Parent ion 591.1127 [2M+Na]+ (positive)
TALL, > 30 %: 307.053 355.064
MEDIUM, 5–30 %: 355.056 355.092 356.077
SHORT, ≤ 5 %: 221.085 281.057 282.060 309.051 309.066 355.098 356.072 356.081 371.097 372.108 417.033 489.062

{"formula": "C12H13FN2O3S", "instrument": "Bruker timsTOF Pro 2", "collision_energy": "20 eV", "ccs": "220.3"}
